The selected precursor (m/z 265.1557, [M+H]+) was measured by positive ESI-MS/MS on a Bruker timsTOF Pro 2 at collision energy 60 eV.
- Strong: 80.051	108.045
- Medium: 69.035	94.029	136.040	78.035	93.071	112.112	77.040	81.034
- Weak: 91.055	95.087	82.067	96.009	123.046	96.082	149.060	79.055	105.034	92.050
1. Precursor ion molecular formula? C14H21N2O3+
2. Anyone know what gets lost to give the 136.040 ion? C7H15NO
3. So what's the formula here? C14H20N2O3
4. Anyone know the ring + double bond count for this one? 6
5. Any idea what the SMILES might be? CCC1(CO)CCCN1C(=O)c1ncoc1C1CC1
6. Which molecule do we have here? [1-(5-cyclopropyl-1,3-oxazole-4-carbonyl)-2-ethylpyrrolidin-2-yl]methanol
